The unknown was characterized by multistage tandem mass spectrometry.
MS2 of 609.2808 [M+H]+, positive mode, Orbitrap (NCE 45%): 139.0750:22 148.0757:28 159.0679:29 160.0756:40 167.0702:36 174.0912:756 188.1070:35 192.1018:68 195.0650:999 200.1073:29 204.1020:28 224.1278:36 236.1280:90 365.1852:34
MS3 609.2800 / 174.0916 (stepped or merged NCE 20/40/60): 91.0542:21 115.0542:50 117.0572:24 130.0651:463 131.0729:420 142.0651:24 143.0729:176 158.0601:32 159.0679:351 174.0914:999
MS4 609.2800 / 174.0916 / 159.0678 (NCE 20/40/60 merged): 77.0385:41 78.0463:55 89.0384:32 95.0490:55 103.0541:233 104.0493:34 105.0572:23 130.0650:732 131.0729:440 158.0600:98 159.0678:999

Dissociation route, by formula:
C33H41N2O9+, minus C22H29NO8 gives C11H12NO+, minus CH3 gives C10H9NO+
{"formula": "C33H40N2O9", "name": "reserpine", "smiles": "COC(=O)C1C2CC3c4[nH]c5cc(OC)ccc5c4CCN3CC2CC(OC(=O)c2cc(OC)c(OC)c(OC)c2)C1OC", "main_family": "Apocynaceae"}
